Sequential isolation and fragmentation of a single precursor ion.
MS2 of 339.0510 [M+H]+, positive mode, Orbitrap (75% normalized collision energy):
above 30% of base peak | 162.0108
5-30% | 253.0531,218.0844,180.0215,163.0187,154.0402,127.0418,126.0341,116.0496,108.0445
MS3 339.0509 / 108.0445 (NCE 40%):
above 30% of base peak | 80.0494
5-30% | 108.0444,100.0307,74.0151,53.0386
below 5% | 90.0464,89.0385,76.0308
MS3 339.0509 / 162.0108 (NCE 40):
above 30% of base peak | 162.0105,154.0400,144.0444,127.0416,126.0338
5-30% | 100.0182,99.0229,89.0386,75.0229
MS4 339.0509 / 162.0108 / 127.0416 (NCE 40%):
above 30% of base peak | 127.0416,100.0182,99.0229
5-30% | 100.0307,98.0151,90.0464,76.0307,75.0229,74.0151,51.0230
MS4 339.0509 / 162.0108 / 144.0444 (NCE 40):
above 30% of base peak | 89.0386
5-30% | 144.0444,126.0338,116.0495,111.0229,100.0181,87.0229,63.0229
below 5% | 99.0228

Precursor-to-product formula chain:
C16H11ClF3N2O+, minus C10H5ClF3N gives C6H6NO+
C16H11ClF3N2O+, minus C7H6F3NO gives C9H5ClN+, minus Cl gives C9H5N+
{"formula": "C16H10ClF3N2O", "class": "Quinolines and derivatives / Aminoquinolines and derivatives", "smiles": "FC(F)(F)Oc1ccc(Nc2ccc3cccc(Cl)c3n2)cc1"}
